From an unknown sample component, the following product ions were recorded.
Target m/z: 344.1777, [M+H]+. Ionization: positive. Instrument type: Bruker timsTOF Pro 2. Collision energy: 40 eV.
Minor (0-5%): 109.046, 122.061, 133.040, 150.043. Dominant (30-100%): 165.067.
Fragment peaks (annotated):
165.067 C8H9N2O2+
The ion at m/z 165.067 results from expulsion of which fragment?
C11H14FN
Identify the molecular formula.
C19H22FN3O2
Substructure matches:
methoxy, urea, benzene ring, pyridine, pyrrolidine, aryl fluoride
Putative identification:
2-[(4-fluorophenyl)methyl]-N-[(6-methoxypyridin-3-yl)methyl]pyrrolidine-1-carboxamide
Proposed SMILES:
COc1ccc(CNC(=O)N2CCCC2Cc2ccc(F)cc2)cn1
